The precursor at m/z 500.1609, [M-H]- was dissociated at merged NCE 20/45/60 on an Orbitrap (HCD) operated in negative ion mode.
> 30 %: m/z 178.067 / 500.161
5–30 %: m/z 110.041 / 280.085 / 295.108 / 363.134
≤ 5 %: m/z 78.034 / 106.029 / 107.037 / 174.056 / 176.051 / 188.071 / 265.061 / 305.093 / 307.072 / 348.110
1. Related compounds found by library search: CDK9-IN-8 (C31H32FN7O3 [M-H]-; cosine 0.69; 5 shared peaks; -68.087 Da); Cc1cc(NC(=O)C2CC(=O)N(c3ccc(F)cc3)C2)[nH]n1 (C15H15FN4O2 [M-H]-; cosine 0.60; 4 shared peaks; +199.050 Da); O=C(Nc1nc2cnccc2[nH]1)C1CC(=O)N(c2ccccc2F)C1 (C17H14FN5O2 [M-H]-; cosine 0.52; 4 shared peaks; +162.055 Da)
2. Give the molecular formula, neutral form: C28H24FN3O5
3. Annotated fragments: 295.108 C17H15N2O3-; 178.067 C10H9FNO-; 110.041 C6H5FN-
4. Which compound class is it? Ethers
5. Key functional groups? amide, methoxy, benzene ring, pyridine, aryl fluoride
6. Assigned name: Cabozantinib
7. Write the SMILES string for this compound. COc1cc2nccc(Oc3ccc(NC(=O)C4(C(=O)Nc5ccc(F)cc5)CC4)cc3)c2cc1OC
